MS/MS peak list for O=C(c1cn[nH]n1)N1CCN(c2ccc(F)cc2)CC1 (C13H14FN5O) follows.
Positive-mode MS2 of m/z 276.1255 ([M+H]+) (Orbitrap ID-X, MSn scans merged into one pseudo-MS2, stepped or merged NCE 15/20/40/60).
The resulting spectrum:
(56.0494) 0.38
(68.0130) 0.06
(70.0286) 0.28
(75.0228) 0.14
(96.0191) 0.36
(113.0396) 0.11
(122.0400) 0.26
(123.0352) 0.11
(124.0556) 0.10
(135.0478) 0.07
(138.0713) 0.12
(150.0713) 0.20
(165.0772) 0.10
(179.0979) 1.00
(233.0834) 0.65
(276.1255) 0.68
